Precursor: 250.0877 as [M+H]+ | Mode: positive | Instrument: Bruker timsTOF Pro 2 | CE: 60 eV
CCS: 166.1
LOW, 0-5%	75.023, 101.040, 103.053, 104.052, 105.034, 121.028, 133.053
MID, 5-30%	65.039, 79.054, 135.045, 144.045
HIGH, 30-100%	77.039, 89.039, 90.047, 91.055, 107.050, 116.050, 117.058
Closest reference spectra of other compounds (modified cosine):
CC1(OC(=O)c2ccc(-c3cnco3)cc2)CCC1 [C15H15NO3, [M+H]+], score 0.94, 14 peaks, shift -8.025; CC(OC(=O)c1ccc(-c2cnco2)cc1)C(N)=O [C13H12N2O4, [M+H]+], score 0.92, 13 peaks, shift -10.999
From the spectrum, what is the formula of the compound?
C13H12FNO3
Fragmentation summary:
107.050 C4H8FO2+; 91.055 C7H7+; 89.039 C7H5+
Top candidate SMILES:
O=C(OCCCF)c1ccc(-c2cnco2)cc1
